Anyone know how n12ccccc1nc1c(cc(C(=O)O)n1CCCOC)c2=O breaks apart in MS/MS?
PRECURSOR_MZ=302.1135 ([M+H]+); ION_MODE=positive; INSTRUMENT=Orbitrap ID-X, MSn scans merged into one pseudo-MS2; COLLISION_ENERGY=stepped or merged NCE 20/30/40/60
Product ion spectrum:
78.034 22
96.044 25
129.045 14
198.066 21 C11H8N3O+
198.102 13 C12H12N3+
212.045 21 C11H6N3O2+
226.061 16 C12H8N3O2+
226.097 100 C13H12N3O+
230.056 13 C11H8N3O3+
252.077 50 C14H10N3O2+
256.108 22 C14H14N3O2+
258.124 65 C14H16N3O2+
270.087 37 C14H12N3O3+
302.113 48 C15H16N3O4+
